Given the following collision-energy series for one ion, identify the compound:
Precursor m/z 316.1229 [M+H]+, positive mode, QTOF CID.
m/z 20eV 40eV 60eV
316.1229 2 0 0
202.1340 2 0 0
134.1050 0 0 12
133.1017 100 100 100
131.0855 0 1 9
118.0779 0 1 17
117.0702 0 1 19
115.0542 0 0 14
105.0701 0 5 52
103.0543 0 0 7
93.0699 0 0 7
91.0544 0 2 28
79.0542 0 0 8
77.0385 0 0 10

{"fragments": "133.1017 C10H13+, 118.0779 C9H10+, 117.0702 C9H9+, 115.0542 C9H7+, 105.0701 C8H9+, 91.0544 C7H7+", "formula": "C15H17N5OS", "smiles": "Cc1cc(C)c(CSc2nnc(Cn3cncn3)o2)c(C)c1"}
